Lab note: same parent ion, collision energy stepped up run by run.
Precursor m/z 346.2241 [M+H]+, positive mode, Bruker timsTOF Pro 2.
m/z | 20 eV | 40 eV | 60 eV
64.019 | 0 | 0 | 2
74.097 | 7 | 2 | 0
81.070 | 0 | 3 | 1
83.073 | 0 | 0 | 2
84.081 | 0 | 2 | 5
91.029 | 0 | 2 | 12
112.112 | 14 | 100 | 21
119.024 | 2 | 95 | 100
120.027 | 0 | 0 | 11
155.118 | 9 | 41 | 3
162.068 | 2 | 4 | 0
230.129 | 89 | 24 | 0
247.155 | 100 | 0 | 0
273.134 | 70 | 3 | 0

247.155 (C13H19N4O+) dominates at low energy and 119.024 (C6H3N2O+) at high energy.
formula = C18H27N5O2
smiles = CC(NC(=O)NC(C)(C)C)C1CCCN(C(=O)c2c[nH]c(C#N)c2)C1
